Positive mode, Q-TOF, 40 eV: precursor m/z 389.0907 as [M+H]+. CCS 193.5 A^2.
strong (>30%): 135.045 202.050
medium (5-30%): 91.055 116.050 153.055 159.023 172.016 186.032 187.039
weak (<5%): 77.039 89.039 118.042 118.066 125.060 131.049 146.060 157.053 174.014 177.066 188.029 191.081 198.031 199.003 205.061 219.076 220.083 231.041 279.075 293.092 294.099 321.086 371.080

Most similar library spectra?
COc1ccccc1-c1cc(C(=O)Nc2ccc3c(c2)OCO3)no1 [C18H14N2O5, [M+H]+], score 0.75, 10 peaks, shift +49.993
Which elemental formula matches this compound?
C19H17ClN2O5
Translate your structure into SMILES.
COc1cc(Cl)c(NC(=O)c2cc(-c3ccccc3OC)on2)cc1OC
Compound:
N-(2-chloro-4,5-dimethoxyphenyl)-5-(2-methoxyphenyl)-1,2-oxazole-3-carboxamide
